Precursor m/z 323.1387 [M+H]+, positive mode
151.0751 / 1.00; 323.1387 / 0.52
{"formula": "C19H18N2O3", "fragments": "151.0751 C9H11O2+", "instrument": "Orbitrap ID-X", "collision_energy": "20% (normalized)"}
